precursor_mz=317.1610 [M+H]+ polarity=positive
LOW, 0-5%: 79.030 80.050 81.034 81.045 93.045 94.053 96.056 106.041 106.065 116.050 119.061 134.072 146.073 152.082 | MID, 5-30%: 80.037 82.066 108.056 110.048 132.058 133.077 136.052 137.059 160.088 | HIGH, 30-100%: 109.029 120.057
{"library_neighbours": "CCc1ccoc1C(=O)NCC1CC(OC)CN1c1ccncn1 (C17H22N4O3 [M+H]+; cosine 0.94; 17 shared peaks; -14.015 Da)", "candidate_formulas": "C16H20N4O3 (+0.6 ppm), C15H25ClN2O3 (-5.2 ppm), C9H25N4O6P (+8.1 ppm); 37 CHNOPSFCl formulas within 10 ppm", "formula": "C16H20N4O3", "fragments": "120.057 C6H6N3+; 109.029 C6H5O2+; 108.056 C5H6N3+", "groups": "amide; methoxy; pyrrolidine; furan; pyrimidine", "smiles": "O=C(NCC1CC(OC)CN1c1ccncn1)c1occc1C", "name": "N-{[(2R,4R)-4-methoxy-1-(pyrimidin-4-yl)pyrrolidin-2-yl]methyl}-3-methylfuran-2-carboxamide", "instrument": "Bruker timsTOF Pro 2", "collision_energy": "60 eV", "ccs": "177.7"}
